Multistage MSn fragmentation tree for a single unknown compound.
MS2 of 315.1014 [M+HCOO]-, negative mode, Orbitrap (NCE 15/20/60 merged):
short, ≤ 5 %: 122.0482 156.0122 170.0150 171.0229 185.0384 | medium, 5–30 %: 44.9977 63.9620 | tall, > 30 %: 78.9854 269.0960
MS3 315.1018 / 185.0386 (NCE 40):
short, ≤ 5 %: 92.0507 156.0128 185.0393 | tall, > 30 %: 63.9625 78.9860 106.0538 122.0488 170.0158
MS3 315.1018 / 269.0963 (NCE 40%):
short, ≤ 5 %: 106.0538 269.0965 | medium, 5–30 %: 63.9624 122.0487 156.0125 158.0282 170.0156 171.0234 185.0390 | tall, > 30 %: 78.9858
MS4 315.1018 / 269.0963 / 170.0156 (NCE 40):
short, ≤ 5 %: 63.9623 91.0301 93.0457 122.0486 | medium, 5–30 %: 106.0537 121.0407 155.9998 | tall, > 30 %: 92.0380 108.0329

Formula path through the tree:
C13H19N2O5S-, minus C6H10O3 gives C7H9N2O2S-
C13H19N2O5S-, minus CH2O2 gives C12H17N2O3S-, minus C6H11O gives C6H6N2O2S-
{"formula": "C12H18N2O3S", "smiles": "CS(=O)(=O)c1ccc(NCC2(O)CCCC2)nc1"}
